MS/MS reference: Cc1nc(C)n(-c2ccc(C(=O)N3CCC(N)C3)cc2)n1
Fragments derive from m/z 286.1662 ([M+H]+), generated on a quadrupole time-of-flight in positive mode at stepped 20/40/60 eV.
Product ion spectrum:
Intense, 30-100%: m/z 200.0828, 286.1673, 159.0560, 118.0293, 90.0343
Moderate, 5-30%: m/z 173.0952
Faint, 0-5%: m/z 131.0608, 258.1351
Ion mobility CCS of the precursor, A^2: 175.7
